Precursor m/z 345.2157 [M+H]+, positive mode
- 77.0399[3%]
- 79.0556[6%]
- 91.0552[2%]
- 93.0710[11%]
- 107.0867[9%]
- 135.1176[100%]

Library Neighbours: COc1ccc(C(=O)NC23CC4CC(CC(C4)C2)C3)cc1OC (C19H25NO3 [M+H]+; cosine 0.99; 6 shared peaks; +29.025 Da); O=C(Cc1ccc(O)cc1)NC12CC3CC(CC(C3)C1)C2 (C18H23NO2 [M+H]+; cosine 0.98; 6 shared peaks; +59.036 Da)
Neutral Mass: 344.2075
Formula: C18H27F3N2O
Precursor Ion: C18H28F3N2O+
Smiles: NCC1CN(C(=O)C23CC4CC(CC(C4)C2)C3)CCC1C(F)(F)F
Instrument: Bruker timsTOF Pro 2
Collision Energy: 60 eV
Ccs: 180.4
